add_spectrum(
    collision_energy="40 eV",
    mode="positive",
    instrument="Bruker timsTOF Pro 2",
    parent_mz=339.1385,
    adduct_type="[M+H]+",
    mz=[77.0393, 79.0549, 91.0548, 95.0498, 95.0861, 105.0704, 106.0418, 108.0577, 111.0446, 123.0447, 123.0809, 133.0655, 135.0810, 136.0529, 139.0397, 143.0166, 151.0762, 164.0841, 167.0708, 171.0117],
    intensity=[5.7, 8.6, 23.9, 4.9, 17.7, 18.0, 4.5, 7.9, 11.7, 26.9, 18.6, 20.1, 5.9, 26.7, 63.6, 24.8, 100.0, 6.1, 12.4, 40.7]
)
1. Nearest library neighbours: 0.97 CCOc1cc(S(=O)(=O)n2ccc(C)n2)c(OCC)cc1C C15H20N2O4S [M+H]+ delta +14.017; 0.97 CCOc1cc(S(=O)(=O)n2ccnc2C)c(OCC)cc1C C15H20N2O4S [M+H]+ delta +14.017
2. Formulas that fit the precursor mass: C8H22Cl2F2N8 (-0.1 ppm), C11H17F3N6O3 (-0.6 ppm), C16H22N2O4S (+3.5 ppm), C9H22F3N4O4P (-5.5 ppm), C17H15FN6O (+6.2 ppm); 65 CHNOPSFCl formulas within 10 ppm
3. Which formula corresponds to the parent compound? C16H22N2O4S
4. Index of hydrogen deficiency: 7
5. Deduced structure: CCOc1cc(S(=O)(=O)n2nc(C)cc2C)c(OCC)cc1C
